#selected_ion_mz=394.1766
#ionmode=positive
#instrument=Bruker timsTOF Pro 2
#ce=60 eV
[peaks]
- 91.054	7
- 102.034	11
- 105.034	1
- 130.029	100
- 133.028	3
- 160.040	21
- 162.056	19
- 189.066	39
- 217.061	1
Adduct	[M+H]+
Formula	C22H23N3O4
Name	methyl 4-oxo-3-{[(4-phenylbutan-2-yl)carbamoyl]methyl}-3,4-dihydrophthalazine-1-carboxylate
Smiles	COC(=O)c1nn(CC(=O)NC(C)CCc2ccccc2)c(=O)c2ccccc12
